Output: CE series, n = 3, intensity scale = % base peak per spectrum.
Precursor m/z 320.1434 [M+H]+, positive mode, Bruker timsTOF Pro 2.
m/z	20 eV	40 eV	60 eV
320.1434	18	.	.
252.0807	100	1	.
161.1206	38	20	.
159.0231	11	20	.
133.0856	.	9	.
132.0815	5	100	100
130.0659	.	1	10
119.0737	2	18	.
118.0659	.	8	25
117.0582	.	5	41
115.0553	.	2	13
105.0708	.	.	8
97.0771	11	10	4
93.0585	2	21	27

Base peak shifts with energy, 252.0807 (C11H14N3O2S+) first, then 132.0815 (C9H10N+) at the top of the ramp.
Candidate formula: C16H21N3O2S
Candidate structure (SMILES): Cc1nc(S(=O)(=O)N(c2ccccc2)C2CCCC2)cn1C
